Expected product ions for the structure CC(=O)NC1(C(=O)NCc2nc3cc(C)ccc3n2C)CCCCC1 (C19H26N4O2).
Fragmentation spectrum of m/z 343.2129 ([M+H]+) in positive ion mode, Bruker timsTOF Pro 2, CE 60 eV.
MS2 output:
M/Z | RelativeIntensity [%] | Ion
----- | ----- | -----
79.055 | 6 | C6H7+
81.070 | 14 | C6H9+
91.055 | 5 | C7H7+
98.097 | 96 | C6H12N+
106.066 | 4 | C7H8N+
117.058 | 7 | 
143.061 | 4 | C9H7N2+
144.068 | 9 | C9H8N2+
158.084 | 4 | C10H10N2+
159.092 | 100 | C10H11N2+
Ion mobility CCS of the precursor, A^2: 185.4
